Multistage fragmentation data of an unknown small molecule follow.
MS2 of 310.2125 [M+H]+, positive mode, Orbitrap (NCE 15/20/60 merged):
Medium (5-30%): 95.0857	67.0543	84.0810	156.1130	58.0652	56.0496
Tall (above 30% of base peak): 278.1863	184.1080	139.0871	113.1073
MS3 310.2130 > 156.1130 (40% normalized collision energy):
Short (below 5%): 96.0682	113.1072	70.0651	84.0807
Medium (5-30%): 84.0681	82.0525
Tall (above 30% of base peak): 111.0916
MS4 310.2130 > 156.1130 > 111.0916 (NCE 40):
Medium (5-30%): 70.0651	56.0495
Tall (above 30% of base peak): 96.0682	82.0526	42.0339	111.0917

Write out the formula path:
C16H28N3O3+ -(C9H14O2)-> C7H14N3O+ -(CH3NO)-> C6H11N2+
{"formula": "C16H27N3O3", "smiles": "C(=O)(NCC1(OC)CCCCC1)N1CCN(C2CC2)C(=O)C1"}
